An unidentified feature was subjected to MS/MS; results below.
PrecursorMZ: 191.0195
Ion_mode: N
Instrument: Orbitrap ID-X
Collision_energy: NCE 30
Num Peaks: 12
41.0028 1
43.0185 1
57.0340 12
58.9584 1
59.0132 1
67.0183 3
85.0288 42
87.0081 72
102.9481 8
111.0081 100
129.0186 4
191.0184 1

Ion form [M-H]-; neutral M computed as 191.0195 + 1.0073 = 192.0268.
Neutral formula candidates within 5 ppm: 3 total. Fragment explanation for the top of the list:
C7H7ClF2N2 +1.0 ppm, 0%
C6H8O7 -1.2 ppm, 95%
C5H3F3N4O +4.6 ppm, 1%
Assigning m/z 111.0081 as C5H3O3- works for C6H8O7; the same peak has no subformula in C5H3F3N4O.
In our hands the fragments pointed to C6H8O7: -1.2 ppm, RDBE 3.
Reading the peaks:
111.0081 C5H3O3-, loss of CH4O4
87.0081 C3H3O3-, loss of C3H4O4
85.0288 C4H5O2-, loss of C2H2O5
57.0340 C3H5O-, loss of C3H2O6
Record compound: citric acid [C6H8O7] OC(=O)CC(O)(CC(=O)O)C(=O)O
NP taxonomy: Fatty acids > Fatty Acids and Conjugates
